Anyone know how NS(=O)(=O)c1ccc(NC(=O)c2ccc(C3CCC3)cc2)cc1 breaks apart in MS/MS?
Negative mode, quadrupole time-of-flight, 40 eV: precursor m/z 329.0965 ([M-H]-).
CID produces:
301.0651   1000 = C15H13N2O3S-; 221.0842   376 = C15H11NO-; 222.0916   313 = C15H12NO-; 197.0023   149 = C7H5N2O3S-; 153.9962   47 = C6H4NO2S-;
77.9649   40 = NO2S-; 103.0549   40 = C8H7-; 133.0404   24; 237.0795   21; 329.0960   20 = C17H17N2O3S-
CCS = 187.5
